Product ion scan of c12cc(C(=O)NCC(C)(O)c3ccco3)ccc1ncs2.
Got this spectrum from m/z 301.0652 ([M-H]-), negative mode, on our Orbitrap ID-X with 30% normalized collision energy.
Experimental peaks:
Peak m/z,RelativeIntensity (%)
233.038,100
98.024,11
134.006,9
215.999,6
191.028,4
301.064,2
204.011,2
70.029,2
